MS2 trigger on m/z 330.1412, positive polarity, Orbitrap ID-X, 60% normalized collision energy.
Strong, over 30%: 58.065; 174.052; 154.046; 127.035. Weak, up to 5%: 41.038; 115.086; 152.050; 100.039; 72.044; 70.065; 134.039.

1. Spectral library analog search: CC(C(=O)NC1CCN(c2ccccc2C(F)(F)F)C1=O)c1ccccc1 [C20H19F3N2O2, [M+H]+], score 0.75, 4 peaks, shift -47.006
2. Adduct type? [M+H]+
3. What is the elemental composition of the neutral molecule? C15H18F3N3O2
4. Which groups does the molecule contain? amide; primary amine; benzene ring; aryl fluoride
5. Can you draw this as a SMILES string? NC(CC(=O)NCC(=O)NC1CC1)Cc1cc(F)c(F)cc1F
